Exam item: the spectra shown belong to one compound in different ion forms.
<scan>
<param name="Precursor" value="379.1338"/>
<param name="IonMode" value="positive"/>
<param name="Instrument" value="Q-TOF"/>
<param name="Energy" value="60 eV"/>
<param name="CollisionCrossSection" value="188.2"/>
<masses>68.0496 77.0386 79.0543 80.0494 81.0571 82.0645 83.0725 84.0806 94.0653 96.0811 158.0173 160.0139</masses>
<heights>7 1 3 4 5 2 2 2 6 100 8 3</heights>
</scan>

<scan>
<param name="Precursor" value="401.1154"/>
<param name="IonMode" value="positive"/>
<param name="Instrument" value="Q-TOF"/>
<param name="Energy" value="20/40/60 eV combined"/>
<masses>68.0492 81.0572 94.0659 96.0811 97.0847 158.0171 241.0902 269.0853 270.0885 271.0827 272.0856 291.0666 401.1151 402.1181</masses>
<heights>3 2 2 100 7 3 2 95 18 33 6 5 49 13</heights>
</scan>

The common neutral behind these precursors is 378.1265 from 379.1338 as [M+H]+; 378.1262 from 401.1154 as [M+Na]+.
{"formula": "C18H20ClFN4O2", "fragments": "from the [M+H]+ precursor, 158.0173 C7H6ClFN+, 96.0811 C6H10N+, 94.0653 C6H8N+, 80.0494 C5H6N+, 68.0496 C4H6N+", "smiles": "O=C(CN1CCCCC1c1noc(C2CC2)n1)Nc1cc(Cl)ccc1F"}
